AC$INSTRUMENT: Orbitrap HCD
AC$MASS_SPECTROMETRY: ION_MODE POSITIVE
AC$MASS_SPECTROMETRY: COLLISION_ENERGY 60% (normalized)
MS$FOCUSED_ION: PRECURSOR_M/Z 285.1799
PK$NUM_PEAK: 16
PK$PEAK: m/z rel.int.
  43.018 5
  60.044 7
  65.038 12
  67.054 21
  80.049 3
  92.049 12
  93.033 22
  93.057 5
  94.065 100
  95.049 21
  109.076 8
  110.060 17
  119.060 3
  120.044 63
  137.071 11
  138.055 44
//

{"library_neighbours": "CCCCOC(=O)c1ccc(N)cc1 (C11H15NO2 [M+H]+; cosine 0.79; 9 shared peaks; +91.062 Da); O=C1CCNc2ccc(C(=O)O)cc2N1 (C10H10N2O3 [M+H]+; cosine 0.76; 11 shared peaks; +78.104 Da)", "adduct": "[M+H]+", "neutral_mass": "284.1736", "formula": "C14H24N2O4", "fragments": "138.055 C7H8NO2+; 120.044 C7H6NO+; 94.065 C6H8N+; 93.033 C6H5O+; 67.054 C5H7+", "rdbe": "4", "class": "Carboxylic acids and derivatives / Amino acids, peptides, and analogues", "smiles": "CCC(CC)OC1C=C(C(=O)O)CC(N)C1NC(C)=O", "name": "Oseltamivir acid"}
